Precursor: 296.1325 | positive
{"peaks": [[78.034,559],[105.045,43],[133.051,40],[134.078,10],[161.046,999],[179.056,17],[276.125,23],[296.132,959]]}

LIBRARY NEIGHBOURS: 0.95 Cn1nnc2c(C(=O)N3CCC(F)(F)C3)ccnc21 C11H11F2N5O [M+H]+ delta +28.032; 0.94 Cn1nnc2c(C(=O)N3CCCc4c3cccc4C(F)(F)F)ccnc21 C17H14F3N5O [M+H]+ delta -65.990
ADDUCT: [M+H]+
FORMULA: C13H15F2N5O
SMILES: Cn1nnc2c(C(=O)N3CCCCC3C(F)F)ccnc21
INSTRUMENT: Bruker timsTOF Pro 2
COLLISION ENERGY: stepped 20/40/60 eV
CCS: 161.9
